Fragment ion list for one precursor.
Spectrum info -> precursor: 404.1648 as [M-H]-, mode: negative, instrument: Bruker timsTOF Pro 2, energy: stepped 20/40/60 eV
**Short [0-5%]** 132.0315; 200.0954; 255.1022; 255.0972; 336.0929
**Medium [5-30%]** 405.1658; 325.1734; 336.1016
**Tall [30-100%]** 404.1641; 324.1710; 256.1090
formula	C20H27N3O4S
name	1-cyclopentyl-5-(4-methanesulfonylazepane-1-carbonyl)-2,3-dihydro-1H-1,3-benzodiazol-2-one
smiles	CS(=O)(=O)C1CCCN(C(=O)c2ccc3c(c2)[nH]c(=O)n3C2CCCC2)CC1
